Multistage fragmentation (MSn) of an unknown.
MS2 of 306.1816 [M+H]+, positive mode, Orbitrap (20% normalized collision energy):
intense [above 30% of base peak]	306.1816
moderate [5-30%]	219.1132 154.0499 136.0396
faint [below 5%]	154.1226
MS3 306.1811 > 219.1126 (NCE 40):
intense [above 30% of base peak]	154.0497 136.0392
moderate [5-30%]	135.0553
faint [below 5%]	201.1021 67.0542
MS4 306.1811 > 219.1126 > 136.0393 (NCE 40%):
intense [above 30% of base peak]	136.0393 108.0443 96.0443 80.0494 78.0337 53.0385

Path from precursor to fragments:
C16H24N3O3+ -(C4H9NO)-> C12H15N2O2+ -(C5H9N)-> C7H6NO2+
- From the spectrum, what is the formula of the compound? C16H23N3O3
- What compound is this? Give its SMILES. Cn1cccc(C(=O)NCC2(N3CCOCC3)CCC2)c1=O
- Molecule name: 1-methyl-N-{[1-(morpholin-4-yl)cyclobutyl]methyl}-2-oxo-1,2-dihydropyridine-3-carboxamide
